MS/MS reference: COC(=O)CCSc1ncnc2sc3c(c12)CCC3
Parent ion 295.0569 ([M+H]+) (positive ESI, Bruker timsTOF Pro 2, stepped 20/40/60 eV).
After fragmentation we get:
strong (>30%): 209.021 [C9H9N2S2+] 295.057 [C13H15N2O2S2+]
medium (5-30%): 164.983 175.033 [C9H7N2S+] 182.010 192.990 [C8H5N2S2+] 207.005 [C9H7N2S2+] 211.017
